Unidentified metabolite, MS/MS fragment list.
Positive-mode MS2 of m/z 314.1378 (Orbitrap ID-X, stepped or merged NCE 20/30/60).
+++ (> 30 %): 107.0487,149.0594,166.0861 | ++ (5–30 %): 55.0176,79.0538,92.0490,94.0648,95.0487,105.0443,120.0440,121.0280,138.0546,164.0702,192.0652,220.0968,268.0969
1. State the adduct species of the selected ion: [M+H]+
2. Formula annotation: C18H19NO4
3. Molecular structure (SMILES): CCOC(=O)c1cccc(NC(=O)CCOc2ccccc2)c1
4. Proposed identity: ethyl 3-(3-phenoxypropanoylamino)benzoate
